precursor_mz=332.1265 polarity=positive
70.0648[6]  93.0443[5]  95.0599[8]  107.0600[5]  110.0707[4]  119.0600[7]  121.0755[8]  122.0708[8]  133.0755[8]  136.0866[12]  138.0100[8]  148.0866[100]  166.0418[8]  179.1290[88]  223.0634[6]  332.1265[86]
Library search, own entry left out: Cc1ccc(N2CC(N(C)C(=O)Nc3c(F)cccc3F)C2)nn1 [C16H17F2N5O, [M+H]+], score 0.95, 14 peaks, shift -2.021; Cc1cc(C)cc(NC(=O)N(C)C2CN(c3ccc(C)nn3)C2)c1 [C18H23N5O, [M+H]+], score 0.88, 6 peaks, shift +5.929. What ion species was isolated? [M+H]+. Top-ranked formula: C16H18ClN5O. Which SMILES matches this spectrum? Cc1ccc(N2CC(N(C)C(=O)Nc3ccccc3Cl)C2)nn1. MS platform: Orbitrap ID-X. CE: stepped or merged NCE 20/30/60.
